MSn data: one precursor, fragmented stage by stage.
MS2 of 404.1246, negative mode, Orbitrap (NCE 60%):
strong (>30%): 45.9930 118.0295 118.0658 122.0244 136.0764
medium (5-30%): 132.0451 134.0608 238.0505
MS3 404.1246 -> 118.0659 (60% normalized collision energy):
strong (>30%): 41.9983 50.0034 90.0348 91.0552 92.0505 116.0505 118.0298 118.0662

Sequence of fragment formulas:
C22H18N3O5- -(C14H10N2O5)-> C8H8N-
Q: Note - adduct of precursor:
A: [M-H]-
Q: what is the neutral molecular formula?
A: C22H19N3O5
Q: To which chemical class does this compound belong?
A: Benzene and substituted derivatives / Anilides
Q: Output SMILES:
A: O=C(Nc1ccccc1C(=O)Nc1ccc(CCO)cc1)c1ccc([N+](=O)[O-])cc1
